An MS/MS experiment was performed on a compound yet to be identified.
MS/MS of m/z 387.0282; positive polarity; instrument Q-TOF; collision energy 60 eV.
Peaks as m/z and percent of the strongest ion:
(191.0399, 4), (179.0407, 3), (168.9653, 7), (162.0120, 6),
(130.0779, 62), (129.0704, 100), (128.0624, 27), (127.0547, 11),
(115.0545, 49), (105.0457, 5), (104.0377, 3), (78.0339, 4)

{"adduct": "[M+H]+", "neutral_mass": "386.0201", "precursor_ion": "C17H16BrN4S+", "fragments": "168.9653 C7H6Br+; 162.0120 C7H4N3S+; 130.0779 C10H10+; 129.0704 C10H9+; 128.0624 C10H8+; 127.0547 C10H7+; 115.0545 C9H7+; 78.0339 C5H4N+", "formula": "C17H15BrN4S", "rdbe": "12", "groups": "aniline nitrogen; benzene ring; pyridine; pyrrolidine; aryl bromide", "smiles": "Brc1ccc(C2CCCN2c2nnc(-c3ccccn3)s2)cc1", "name": "2-{5-[2-(4-bromophenyl)pyrrolidin-1-yl]-1,3,4-thiadiazol-2-yl}pyridine"}
